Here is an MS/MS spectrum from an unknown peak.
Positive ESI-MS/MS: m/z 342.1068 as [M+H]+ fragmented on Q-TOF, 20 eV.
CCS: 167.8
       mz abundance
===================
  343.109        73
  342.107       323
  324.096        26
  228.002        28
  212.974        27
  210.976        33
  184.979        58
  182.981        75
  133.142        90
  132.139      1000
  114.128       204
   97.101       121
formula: C16H24BrNO2
groups: amide; alcohol; benzene ring; aryl bromide
smiles: CC(C)(C)CC(CO)NC(=O)CCc1ccccc1Br
